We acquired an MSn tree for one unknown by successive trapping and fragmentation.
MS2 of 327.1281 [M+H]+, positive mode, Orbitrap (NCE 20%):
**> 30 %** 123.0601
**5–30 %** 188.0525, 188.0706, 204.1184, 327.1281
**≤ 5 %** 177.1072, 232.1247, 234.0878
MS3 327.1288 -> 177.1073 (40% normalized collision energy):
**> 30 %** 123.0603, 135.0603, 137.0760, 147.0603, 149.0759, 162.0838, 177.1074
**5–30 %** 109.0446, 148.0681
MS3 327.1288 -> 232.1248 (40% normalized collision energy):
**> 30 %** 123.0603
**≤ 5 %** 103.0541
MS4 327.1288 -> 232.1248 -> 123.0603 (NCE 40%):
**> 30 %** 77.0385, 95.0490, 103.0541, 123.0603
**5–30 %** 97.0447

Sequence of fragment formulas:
C14H20FN4O2S+ -(CH5NO2S)-> C13H15FN3+ -(C5H7N3)-> C8H8F+
{"formula": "C14H19FN4O2S", "smiles": "Cc1cc(F)ccc1Cn1cc(C(C)(C)NS(C)(=O)=O)nn1"}
